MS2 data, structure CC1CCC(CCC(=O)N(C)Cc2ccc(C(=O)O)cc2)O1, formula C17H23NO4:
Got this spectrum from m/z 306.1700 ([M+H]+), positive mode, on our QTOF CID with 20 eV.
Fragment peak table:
'306.1708': 100.0 / '141.0917': 83.2 / '123.0810': 72.8 / '288.1601': 64.9 / '135.0447': 40.2 / '166.0870': 30.9 / '95.0859': 19.5 / '81.0700': 18.1 / '99.0804': 4.5 / '262.1443': 3.2 / '148.0764': 2.9 / '85.0280': 2.4
